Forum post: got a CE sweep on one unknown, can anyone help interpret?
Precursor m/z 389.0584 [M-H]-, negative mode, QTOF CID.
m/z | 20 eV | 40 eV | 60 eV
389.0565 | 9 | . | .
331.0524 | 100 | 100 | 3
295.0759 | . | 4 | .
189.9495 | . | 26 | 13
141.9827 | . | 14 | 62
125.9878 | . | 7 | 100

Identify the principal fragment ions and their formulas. 331.0524 C13H16ClN2O4S-, 189.9495 C6H3ClO3S-. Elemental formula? C15H19ClN2O6S. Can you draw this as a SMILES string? CNC(=O)C1CCCN(S(=O)(=O)c2ccc(OCC(=O)O)c(Cl)c2)C1.
